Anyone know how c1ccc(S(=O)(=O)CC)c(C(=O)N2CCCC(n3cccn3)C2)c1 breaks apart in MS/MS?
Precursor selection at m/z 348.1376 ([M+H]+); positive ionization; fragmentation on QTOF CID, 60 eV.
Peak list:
(170.993 0.06) | (168.996 1.00) [C7H5O3S+] | (151.994 0.07) | (141.001 0.08) [C6H5O2S+] | (125.006 0.03) [C6H5OS+] | (122.990 0.03) [C6H3OS+] | (121.029 0.09) | (120.021 0.05) | (113.006 0.11) [C5H5OS+] | (104.026 0.36) | (97.011 0.15) [C5H5S+] | (85.011 0.05) | (77.039 0.04) [C6H5+] | (76.031 0.08) [C6H4+]
Ion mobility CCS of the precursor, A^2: 172.0
